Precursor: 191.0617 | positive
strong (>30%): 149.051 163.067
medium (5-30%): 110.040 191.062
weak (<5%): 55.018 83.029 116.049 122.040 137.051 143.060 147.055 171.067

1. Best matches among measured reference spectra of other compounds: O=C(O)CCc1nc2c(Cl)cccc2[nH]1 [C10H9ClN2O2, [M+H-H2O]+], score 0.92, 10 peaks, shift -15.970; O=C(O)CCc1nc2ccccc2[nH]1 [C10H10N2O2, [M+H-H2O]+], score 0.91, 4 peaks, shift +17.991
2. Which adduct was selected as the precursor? [M+H-H2O]+
3. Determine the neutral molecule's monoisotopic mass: 208.0648
4. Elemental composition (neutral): C10H9FN2O2
5. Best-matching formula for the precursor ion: C10H8FN2O+
6. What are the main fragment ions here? 163.067 C9H8FN2+; 149.051 C8H6FN2+; 137.051 C7H6FN2+
7. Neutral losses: CO (carbon monoxide) to 163.067
8. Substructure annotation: carboxylic acid, benzene ring, imidazole, aryl fluoride
9. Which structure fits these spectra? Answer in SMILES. O=C(O)CCc1nc2c(F)cccc2[nH]1
10. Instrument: Orbitrap ID-X
11. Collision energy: NCE 45%
